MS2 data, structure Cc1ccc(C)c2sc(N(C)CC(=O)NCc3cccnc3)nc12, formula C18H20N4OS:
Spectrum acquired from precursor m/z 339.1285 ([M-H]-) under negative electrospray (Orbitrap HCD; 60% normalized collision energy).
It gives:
162.037 (100, C9H8NS-), 191.064 (31, C10H11N2S-), 176.041 (17, C9H8N2S-)
